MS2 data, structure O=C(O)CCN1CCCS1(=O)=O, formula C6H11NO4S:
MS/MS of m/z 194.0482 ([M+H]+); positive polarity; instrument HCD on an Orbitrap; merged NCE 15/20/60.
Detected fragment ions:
#peak_mz, Height
41.0384, 3
42.0336, 17
70.0647, 11
134.0266, 100
194.0479, 13
